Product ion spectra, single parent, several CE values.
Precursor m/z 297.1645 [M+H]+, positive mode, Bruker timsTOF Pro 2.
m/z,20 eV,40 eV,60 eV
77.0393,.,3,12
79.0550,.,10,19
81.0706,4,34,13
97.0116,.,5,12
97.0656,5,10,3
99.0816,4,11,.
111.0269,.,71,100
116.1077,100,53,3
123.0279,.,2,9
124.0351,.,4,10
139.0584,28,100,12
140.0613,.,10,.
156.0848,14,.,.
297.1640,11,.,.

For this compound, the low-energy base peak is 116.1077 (C6H14NO+) and the high-energy base peak is 111.0269 (C6H7S+).
Q: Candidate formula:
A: C15H24N2O2S
Q: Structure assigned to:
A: 3-[1-(5-methylthiophen-2-yl)propan-2-yl]-1-[2-(oxolan-2-yl)ethyl]urea
Q: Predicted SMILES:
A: C(CC1CCCO1)NC(=O)NC(C)Cc1ccc(C)s1
